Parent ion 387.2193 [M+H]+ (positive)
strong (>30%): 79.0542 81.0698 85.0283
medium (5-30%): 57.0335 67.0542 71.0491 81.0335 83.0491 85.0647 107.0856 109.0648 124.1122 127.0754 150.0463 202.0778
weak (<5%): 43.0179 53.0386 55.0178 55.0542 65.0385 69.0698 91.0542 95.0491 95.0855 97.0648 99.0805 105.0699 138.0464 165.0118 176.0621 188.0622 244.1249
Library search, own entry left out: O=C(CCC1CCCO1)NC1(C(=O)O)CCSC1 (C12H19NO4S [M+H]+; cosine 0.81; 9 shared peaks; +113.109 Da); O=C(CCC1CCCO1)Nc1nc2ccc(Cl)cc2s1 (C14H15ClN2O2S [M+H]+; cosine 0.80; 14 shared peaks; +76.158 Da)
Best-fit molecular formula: C21H27FN4O2
Identify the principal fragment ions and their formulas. 85.0283 C4H5O2+; 81.0698 C6H9+; 79.0542 C6H7+
Putative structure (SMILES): N#Cc1cnc(N2CCC(C3(NC(=O)CCC4CCCO4)CC3)CC2)c(F)c1
Instrument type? Orbitrap ID-X
Which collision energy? NCE 60%
